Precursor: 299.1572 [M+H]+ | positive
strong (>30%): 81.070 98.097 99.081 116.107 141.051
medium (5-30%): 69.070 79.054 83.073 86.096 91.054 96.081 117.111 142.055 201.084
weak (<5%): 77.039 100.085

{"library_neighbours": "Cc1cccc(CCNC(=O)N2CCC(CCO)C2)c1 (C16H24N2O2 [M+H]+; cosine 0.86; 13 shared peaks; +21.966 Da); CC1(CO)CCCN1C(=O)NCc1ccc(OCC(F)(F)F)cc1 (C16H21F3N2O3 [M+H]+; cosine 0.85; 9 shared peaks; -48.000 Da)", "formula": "C15H20F2N2O2", "precursor_ion": "C15H21F2N2O2+", "diagnostic_ions": "91.054 = benzyl/tropylium", "smiles": "CC1(C)OCCC1NC(=O)NCc1ccc(C(F)F)cc1", "instrument": "Bruker timsTOF Pro 2", "collision_energy": "40 eV", "ccs": "167.0"}
